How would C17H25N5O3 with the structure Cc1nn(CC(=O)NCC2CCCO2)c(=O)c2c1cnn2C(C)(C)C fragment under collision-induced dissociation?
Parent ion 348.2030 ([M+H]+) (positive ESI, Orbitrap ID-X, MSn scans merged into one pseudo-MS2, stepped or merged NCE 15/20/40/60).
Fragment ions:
m/z: 52.018; 65.002; 79.029; 80.037; 81.045; 93.008; 106.040; 108.055; 109.040; 136.050; 152.045; 163.061; 191.056; 219.124; 247.119; 348.203
Abund: 2; 19; 2; 2; 5; 9; 4; 6; 2; 8; 19; 100; 29; 19; 31; 4
annotation: C3H2N+; C4HO+; -; -; -; -; -; -; -; -; -; C7H7N4O+; C8H7N4O2+; C11H15N4O+; C12H15N4O2+; C17H26N5O3+
